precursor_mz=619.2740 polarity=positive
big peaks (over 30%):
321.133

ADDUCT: [2M+Na]+
FORMULA: C16H18N4O2
FRAGMENTS: 321.133 C16H18N4NaO2+
INSTRUMENT: Bruker timsTOF Pro 2
COLLISION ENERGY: 40 eV
CCS: 247.9
